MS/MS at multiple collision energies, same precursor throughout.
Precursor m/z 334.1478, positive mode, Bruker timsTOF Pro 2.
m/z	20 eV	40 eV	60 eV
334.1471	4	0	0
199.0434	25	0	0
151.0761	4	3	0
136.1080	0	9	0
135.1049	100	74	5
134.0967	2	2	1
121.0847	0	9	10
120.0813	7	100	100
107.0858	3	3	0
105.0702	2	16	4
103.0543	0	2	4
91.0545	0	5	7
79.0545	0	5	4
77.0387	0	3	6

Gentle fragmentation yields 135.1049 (C9H13N+) as the main ion, while stronger fragmentation makes 120.0813 (C8H10N+) the main ion.
{"adduct": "[M+H]+", "fragments": "199.0434 C9H11O3S+; 135.1049 C9H13N+; 120.0813 C8H10N+; 105.0702 C8H9+", "formula": "C18H23NO3S", "smiles": "CCc1cccc(C)c1NS(=O)(=O)c1cc(C)c(C)cc1OC"}
